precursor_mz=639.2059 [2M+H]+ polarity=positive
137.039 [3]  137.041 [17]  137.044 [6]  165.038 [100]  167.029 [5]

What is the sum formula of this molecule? C15H17N3O3S. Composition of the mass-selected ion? C30H35N6O6S2+. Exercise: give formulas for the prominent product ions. 165.038 C9H9OS+. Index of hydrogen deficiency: 9. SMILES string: CSc1ccc(C)c(C(=O)N2CCOCC2c2ncon2)c1. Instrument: Bruker timsTOF Pro 2. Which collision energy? 60 eV. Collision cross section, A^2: 238.8.
